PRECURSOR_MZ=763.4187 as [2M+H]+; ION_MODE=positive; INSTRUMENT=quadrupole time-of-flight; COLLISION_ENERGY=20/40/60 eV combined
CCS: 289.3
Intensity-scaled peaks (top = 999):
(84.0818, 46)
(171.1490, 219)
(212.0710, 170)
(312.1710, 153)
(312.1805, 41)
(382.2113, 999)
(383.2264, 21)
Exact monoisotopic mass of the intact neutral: 381.2052. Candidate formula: C22H27N3O3. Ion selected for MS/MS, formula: C44H55N6O6+. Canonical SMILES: CCCC(=O)NC1CCCN(C(=O)c2cc(-c3ccccc3)c(C)[nH]c2=O)C1.
